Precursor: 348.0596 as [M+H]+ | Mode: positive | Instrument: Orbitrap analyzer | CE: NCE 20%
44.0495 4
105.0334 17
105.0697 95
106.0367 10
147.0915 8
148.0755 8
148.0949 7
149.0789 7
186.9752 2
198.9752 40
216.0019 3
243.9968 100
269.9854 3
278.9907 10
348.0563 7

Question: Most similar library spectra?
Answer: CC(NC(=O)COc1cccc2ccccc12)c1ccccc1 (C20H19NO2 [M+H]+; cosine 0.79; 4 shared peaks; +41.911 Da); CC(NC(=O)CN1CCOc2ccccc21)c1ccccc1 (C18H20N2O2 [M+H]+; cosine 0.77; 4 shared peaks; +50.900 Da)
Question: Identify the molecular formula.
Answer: C17H18BrNO2
Question: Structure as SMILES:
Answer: Cc1ccc(OCC(=O)NC(C)c2ccccc2)c(Br)c1
Question: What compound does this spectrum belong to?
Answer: 2-(2-bromo-4-methylphenoxy)-N-[(1R)-1-phenylethyl]acetamide
